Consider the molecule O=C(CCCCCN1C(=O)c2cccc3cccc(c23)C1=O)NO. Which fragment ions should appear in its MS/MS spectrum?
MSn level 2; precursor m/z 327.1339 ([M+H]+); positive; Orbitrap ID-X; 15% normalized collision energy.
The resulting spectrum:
# TALL (over 30%)
294.1123
# MEDIUM (5 to 30%)
96.0807, 198.0549, 276.1020, 327.1337
# SHORT (up to 5%)
266.1174
